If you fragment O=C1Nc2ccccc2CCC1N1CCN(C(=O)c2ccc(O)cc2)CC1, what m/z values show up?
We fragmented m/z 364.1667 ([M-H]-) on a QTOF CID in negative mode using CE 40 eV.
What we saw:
Big peaks, >30%	244.148
Mid-size peaks, 5-30%	118.065 / 205.096
Small peaks, <5%	132.045 / 205.101
Ion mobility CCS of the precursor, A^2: 198.4
